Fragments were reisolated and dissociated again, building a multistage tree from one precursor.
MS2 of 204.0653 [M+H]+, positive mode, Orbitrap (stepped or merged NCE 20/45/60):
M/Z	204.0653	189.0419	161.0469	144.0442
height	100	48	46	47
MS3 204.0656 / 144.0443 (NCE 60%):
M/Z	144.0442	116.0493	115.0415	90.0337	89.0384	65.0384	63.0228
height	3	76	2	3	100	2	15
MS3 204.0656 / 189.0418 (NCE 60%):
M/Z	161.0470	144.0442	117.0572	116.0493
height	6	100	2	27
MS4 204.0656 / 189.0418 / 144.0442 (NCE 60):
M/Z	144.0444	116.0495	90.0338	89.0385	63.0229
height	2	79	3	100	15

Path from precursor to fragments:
C11H10NO3+, minus C2H4O2 gives C9H6NO+
C11H10NO3+, minus CH3 gives C10H7NO3+, minus CHO2 gives C9H6NO+
FORMULA	C11H9NO3
SMILES	COc1ccc(C(=O)O)c2cnccc12
